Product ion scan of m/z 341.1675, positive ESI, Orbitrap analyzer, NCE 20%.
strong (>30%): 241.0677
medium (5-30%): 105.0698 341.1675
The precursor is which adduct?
[M+H]+
What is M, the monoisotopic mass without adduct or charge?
340.1609
Proposed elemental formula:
C20H24N2OS
Parent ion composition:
C20H25N2OS+
Give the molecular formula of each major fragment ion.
241.0677 C15H13OS+, 105.0698 C8H9+
Translate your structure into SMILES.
Cc1cccc(COc2ccc(C(=S)N3CCN(C)CC3)cc2)c1
